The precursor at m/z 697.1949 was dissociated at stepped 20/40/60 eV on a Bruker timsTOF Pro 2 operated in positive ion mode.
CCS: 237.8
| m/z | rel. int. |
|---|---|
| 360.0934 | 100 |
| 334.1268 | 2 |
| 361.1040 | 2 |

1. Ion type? [2M+Na]+
2. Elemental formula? C16H14F3N3O2
